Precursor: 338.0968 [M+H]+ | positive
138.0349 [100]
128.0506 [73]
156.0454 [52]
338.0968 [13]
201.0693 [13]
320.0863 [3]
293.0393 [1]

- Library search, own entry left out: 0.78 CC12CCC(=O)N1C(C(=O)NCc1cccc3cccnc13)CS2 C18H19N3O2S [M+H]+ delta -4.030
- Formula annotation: C15H16FN3O3S
- Elucidated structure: CN(C)S(=O)(=O)c1cccc(NC(=O)Cc2ccc(F)cn2)c1
- Instrument: Orbitrap ID-X
- Energy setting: NCE 20
